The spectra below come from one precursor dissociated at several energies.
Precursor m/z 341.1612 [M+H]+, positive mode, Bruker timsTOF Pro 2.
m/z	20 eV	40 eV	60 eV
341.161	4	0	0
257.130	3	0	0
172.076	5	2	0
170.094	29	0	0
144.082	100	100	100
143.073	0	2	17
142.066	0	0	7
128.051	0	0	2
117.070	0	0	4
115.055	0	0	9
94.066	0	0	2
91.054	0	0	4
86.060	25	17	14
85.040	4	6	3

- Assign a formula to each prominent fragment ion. 170.094 C7H12N3O2+; 144.082 C10H10N+; 143.073 C10H9N+; 86.060 C4H8NO+
- Neutral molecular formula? C18H20N4O3
- Structure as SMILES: Cc1nnc(C2COCCN2C(=O)Cc2c[nH]c3c(C)cccc23)o1
